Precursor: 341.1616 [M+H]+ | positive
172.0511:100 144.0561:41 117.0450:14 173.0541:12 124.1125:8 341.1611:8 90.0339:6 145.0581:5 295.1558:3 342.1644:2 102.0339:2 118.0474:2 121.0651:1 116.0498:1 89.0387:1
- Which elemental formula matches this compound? C18H20N4O3
- Inferred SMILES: C1CCCC2C1CC(C(=O)O)N2C(=O)c1ccc(-c2ncn[nH]2)cc1
- Proposed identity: 1-[4-(1H-1,2,4-triazol-5-yl)benzoyl]-octahydro-1H-indole-2-carboxylic acid
- Instrument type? Bruker timsTOF Pro 2
- Collision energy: stepped 20/40/60 eV
- Collision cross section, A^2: 181.9
